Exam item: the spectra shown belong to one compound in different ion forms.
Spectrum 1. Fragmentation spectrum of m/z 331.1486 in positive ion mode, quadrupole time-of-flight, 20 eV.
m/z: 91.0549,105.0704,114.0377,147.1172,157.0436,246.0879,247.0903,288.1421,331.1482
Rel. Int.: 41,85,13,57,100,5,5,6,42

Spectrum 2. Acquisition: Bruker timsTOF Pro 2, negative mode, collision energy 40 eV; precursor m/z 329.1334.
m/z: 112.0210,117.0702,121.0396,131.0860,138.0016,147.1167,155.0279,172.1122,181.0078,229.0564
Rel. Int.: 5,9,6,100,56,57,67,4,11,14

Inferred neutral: 330.1413 from 331.1486 as [M+H]+; 330.1407 from 329.1334 as [M-H]-
1. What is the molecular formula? C18H22N2O2S
2. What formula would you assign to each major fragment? from the [M-H]- precursor, 229.0564 C13H11NOS-, 155.0279 C6H7N2OS-, 147.1167 C11H15-, 138.0016 C6H4NOS-, 131.0860 C10H11-
3. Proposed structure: CCC(C)C(C(=O)Nc1cc(C(N)=O)sc1C)c1ccccc1
